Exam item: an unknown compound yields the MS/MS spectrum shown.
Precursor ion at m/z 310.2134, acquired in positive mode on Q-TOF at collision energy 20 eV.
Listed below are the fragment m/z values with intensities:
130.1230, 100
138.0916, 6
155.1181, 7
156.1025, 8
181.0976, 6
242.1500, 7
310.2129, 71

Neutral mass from [M+H]+: 310.2134 - 1.0073 = 309.2061 Da.
14 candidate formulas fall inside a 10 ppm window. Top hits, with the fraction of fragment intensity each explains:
C9H27N9OS +0.6 ppm, 90%
C16H27N3O3 +2.9 ppm, 100%
C11H28ClN7O +5.6 ppm, 84%
C10H28N7O2P +6.2 ppm, 91%
C9H24FN9O2 +7.8 ppm, 85%
C16H27N3O3 is favoured by the fragmentation data (+2.9 ppm; RDBE 5).
How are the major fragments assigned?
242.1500 C11H20N3O3+, loss of C5H8
181.0976 C9H13N2O2+, loss of C7H15NO
156.1025 C8H14NO2+, loss of C8H14N2O
155.1181 C8H15N2O+, loss of C8H13NO2
138.0916 C8H12NO+, loss of C8H16N2O2
130.1230 C7H16NO+, loss of C9H12N2O2
Result: N-[2-(3,5-dimethyl-1,2-oxazol-4-yl)propyl]-2-ethyl-2-methylmorpholine-4-carboxamide | C16H27N3O3 | CCC1(C)CN(C(=O)NCC(C)c2c(C)noc2C)CCO1
